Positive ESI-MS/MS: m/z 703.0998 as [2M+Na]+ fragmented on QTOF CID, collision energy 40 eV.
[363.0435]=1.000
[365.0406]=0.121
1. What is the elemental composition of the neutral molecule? C14H16N2O4S2
